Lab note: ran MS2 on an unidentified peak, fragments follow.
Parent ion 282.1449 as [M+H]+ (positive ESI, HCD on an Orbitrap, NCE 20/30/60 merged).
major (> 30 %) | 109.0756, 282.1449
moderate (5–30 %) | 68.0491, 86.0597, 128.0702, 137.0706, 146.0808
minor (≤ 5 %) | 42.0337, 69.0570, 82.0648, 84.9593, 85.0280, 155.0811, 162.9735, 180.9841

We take [M+H]+, so the intact neutral weighs 282.1449 - 1.0073 = 281.1376 Da.
Q: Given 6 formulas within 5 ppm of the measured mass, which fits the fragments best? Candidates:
C13H19N3O4 +0.2 ppm, 94%
C11H21F2N3OS +1.0 ppm, 73%
C10H20FN3O5 -3.8 ppm, 27%
C14H15N7 -4.5 ppm, 70%
Evidence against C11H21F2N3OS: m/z 146.0808 is matched only by C6H12NO3+ from C13H19N3O4.
Scoring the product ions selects C13H19N3O4 (mass error +0.2 ppm, RDBE 6).
With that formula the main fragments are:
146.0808 C6H12NO3+, loss of C7H8N2O
137.0706 C7H9N2O+, loss of C6H11NO3
128.0702 C6H10NO2+, loss of C7H10N2O2
109.0756 C6H9N2+, loss of C7H11NO4
86.0597 C4H8NO+, loss of C9H12N2O3
69.0570 C4H7N+, loss of C9H13N2O4
68.0491 C4H6N+, loss of C9H14N2O4
42.0337 C2H4N+, loss of C11H16N2O4
Parts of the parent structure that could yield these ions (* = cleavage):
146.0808 *N1CCOC(CC(=O)O)C1
137.0706 *C(=O)Cc1c(C)n[nH]c1C
109.0756 *Cc1c(C)n[nH]c1C
86.0597 *C1CN(*)CCO1
Match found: C13H19N3O4 / Cc1n[nH]c(C)c1CC(=O)N1CCOC(CC(=O)O)C1
